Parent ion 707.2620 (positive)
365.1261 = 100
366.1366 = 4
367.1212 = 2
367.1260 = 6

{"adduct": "[2M+Na]+", "formula": "C14H22N4O4S", "instrument": "Bruker timsTOF Pro 2", "collision_energy": "20 eV"}
